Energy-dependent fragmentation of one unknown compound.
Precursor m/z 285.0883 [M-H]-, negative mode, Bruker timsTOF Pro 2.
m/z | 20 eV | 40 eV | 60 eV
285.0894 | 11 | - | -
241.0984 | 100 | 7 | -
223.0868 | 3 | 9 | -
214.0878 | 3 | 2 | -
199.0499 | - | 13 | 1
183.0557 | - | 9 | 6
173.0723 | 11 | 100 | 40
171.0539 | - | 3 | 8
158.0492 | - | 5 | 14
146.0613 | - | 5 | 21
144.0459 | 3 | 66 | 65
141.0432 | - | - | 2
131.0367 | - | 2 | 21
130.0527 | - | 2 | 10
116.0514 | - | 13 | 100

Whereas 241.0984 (C14H13N2O2-) is the most intense fragment under gentle conditions, 116.0514 (C8H6N-) prevails under harsh ones.
FRAGMENTS	241.0984 C14H13N2O2-; 199.0499 C11H7N2O2-; 173.0723 C10H9N2O-; 146.0613 C9H8NO-; 144.0459 C9H6NO-; 130.0527 C5H8NO3-; 116.0514 C8H6N-
FORMULA	C15H14N2O4
SMILES	O=C(O)C1(C(=O)NCc2cc(=O)[nH]c3ccccc23)CC1
